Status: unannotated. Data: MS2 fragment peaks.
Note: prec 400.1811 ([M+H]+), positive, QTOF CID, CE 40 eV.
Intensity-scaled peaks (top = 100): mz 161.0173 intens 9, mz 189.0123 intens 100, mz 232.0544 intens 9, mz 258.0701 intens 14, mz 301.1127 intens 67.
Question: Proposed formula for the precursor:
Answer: C20H26N5O2S+
Question: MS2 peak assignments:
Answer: 301.1127 C15H17N4OS+, 258.0701 C13H12N3OS+, 232.0544 C11H10N3OS+, 189.0123 C9H5N2OS+, 161.0173 C8H5N2S+
Question: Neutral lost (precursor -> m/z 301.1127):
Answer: C5H9NO
Question: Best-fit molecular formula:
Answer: C20H25N5O2S
Question: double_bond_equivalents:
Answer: 11
Question: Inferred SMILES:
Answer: CC(C(=O)N1CCCC1)N1CCN(C(=O)c2cnc(-c3ccccn3)s2)CC1
